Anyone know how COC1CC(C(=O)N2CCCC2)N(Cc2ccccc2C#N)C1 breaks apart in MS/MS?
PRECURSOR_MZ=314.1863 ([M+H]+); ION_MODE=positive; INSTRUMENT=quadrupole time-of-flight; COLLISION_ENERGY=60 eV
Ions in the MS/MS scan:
Abundant: 116.0503
Less abundant: 89.0396,166.0660,167.0737,182.0847,183.0926
Low abundance: 181.0768
